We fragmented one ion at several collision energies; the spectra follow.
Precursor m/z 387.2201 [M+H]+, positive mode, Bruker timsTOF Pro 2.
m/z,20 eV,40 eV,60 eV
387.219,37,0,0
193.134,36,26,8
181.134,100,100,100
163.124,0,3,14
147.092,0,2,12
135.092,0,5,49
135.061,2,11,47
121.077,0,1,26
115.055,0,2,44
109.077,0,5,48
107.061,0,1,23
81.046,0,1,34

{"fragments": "163.124 C7H16FN2O+; 147.092 C9H11N2+; 135.061 C9H8F+", "formula": "C21H27FN4O2", "smiles": "CCn1nccc1C1OCCCC1CNC(=O)NC1c2ccccc2CC1F"}
